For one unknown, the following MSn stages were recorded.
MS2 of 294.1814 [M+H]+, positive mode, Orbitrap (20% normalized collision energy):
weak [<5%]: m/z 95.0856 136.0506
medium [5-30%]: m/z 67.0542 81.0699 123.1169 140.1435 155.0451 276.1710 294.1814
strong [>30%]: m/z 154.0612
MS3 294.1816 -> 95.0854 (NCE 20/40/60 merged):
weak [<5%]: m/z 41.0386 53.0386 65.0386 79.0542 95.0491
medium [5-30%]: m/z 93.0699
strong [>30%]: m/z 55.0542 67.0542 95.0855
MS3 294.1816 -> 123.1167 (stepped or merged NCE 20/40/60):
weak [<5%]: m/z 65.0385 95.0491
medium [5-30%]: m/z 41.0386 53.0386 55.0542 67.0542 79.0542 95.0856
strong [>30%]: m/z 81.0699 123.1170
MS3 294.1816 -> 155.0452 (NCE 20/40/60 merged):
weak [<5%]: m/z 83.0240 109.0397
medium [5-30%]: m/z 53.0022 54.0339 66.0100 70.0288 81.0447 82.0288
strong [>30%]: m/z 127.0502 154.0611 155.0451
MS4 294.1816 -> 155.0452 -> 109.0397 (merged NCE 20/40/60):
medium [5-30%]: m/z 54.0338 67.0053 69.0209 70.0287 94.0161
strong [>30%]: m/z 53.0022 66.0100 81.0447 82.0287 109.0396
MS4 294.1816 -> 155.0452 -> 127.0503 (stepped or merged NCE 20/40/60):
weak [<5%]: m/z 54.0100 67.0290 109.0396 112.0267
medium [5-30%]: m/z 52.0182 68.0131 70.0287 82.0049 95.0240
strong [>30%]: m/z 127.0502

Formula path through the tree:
C15H24N3O3+ -(C8H13N3O3)-> C7H11+
C15H24N3O3+ -(C6H9N3O3)-> C9H15+
Q: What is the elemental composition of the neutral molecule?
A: C15H23N3O3
Q: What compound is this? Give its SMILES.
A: C(CO)C(NC(=O)c1ccc(OC)nn1)C1CCCCC1
